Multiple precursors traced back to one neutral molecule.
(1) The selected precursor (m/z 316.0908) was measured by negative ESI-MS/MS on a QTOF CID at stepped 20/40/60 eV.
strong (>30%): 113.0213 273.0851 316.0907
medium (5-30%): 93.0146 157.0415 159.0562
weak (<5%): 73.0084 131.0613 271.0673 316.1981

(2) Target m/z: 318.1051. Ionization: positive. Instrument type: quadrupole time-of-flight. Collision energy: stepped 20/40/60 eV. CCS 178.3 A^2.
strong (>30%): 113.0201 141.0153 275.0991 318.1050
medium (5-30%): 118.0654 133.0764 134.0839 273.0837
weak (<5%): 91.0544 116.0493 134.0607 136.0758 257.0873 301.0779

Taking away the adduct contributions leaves 317.0981 from 316.0908 as [M-H]-, 317.0978 from 318.1051 as [M+H]+.
{"formula": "C16H13F2N3O2", "fragments": "from the [M+H]+ precursor, 275.0991 C15H13F2N2O+, 273.0837 C15H11F2N2O+, 141.0153 C7H3F2O+, 133.0764 C8H9N2+, 113.0201 C6H3F2+", "smiles": "NC(=O)N1CCc2cc(NC(=O)c3ccc(F)c(F)c3)ccc21", "name": "5-(3,4-difluorobenzamido)-2,3-dihydro-1H-indole-1-carboxamide"}
